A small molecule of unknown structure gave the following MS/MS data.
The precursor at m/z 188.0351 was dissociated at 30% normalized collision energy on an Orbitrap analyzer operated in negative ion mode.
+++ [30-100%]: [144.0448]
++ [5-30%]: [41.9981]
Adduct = [M-H]-
Formula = C10H7NO3
Smiles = O=C(O)c1c[nH]c(=O)c2ccccc12
